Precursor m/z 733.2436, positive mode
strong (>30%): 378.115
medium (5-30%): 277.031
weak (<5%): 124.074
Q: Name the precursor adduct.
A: [2M+Na]+
Q: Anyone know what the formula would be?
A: C15H16F3N5O2
Q: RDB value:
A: 9
Q: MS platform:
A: Bruker timsTOF Pro 2
Q: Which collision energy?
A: 40 eV
Q: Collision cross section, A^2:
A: 248.5
